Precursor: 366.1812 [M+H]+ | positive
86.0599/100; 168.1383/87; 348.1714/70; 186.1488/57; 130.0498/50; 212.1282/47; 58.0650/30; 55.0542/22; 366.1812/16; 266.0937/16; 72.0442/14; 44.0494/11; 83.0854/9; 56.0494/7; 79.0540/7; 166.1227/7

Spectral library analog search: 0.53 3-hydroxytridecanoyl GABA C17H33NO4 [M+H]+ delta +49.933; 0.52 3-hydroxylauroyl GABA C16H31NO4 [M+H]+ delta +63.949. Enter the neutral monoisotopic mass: 365.1751. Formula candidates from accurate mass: C11H21F2N9O3 (+1.0 ppm), C15H28ClF4NO2 (-1.5 ppm), C9H23F4N9S (+1.6 ppm), C18H24FN3O4 (-3.2 ppm), C16H23F4N3O2 (+3.5 ppm); 28 CHNOPSFCl formulas within 5 ppm. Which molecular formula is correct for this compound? C18H24FN3O4. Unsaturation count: 8. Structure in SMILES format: NC(=O)c1cc(NC(=O)N2CCOCC2C2CCCCC2O)ccc1F. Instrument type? Orbitrap ID-X, MSn scans merged into one pseudo-MS2. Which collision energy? NCE 15/20/40/60 merged.
